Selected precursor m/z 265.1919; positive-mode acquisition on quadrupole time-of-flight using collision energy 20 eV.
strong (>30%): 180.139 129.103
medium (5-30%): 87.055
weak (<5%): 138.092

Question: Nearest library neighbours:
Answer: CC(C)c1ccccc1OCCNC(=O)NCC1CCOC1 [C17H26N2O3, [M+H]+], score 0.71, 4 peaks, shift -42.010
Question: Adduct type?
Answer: [M+H]+
Question: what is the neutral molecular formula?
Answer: C15H24N2O2
Question: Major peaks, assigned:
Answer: 180.139 C11H18NO+; 138.092 C8H12NO+; 129.103 C6H13N2O+; 87.055 C3H7N2O+
Question: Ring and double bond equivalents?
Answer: 5
Question: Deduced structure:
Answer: CC(C)NC(=O)NCCOc1ccccc1C(C)C
